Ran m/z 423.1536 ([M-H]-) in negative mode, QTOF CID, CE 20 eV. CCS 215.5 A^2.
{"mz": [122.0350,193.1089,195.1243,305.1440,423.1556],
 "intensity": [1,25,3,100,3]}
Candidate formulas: C19H25F5N2OS (+0.2 ppm), C19H28N4O3S2 (+1.4 ppm), C14H29ClF3N4O3P (-2.2 ppm), C15H26ClFN6O5 (-6.7 ppm), C22H21F5N2O (+8.2 ppm); 190 CHNOPSFCl formulas within 10 ppm
Top-ranked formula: C19H28N4O3S2
Main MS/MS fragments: 305.1440 C15H21N4OS-
Structure, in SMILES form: Cc1cc(NC(=O)CN(Cc2ccc(C)s2)C(C)C)n(C2CCS(=O)(=O)C2)n1
